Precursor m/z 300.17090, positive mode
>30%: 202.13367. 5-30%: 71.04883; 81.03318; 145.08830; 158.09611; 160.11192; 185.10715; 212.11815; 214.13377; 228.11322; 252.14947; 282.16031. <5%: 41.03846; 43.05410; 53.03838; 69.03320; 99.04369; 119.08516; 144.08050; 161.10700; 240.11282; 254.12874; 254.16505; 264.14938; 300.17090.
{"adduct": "[M+H]+", "neutral_mass": "299.1634", "formula": "C17H21N3O2", "precursor_ion": "C17H22N3O2+", "fragments": "282.16031 C17H20N3O+; 252.14947 C16H18N3+; 214.13377 C13H16N3+; 202.13367 C12H16N3+; 71.04883 C4H7O+", "smiles": "Cc1cc(C)c(-c2cc(NC(=O)C3CCOC3)n[nH]2)cc1C", "instrument": "Orbitrap ID-X", "collision_energy": "NCE 45%"}
